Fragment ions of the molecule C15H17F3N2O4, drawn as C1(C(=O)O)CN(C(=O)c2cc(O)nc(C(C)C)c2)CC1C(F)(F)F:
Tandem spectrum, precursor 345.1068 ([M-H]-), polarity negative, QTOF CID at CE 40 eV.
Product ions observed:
161.073 100 C9H9N2O-
213.104 28
241.098 25 C14H13N2O2-
191.083 19 C10H11N2O2-
179.083 9
136.077 8 C8H10NO-
240.090 5 C14H12N2O2-
261.105 5 C14H14FN2O2-
